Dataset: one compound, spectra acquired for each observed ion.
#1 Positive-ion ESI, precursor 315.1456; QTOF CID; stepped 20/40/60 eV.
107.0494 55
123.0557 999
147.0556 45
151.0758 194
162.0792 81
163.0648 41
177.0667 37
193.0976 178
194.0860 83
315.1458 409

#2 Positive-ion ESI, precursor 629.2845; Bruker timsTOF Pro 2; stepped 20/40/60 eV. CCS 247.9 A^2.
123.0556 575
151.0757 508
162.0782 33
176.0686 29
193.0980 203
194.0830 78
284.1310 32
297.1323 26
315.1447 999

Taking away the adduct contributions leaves 314.1383 from 315.1456 as [M+H]+; 314.1386 from 629.2845 as [2M+H]+.
Question: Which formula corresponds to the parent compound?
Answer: C16H18N4O3
Question: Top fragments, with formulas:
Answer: from the [M+H]+ precursor, 193.0976 C10H13N2O2+, 177.0667 C9H9N2O2+, 162.0792 C9H10N2O+, 151.0758 C9H11O2+, 107.0494 C7H7O+
Question: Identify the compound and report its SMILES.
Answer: CCc1cc(-c2nc(Cc3ccc(OC)c(OC)c3)no2)n[nH]1
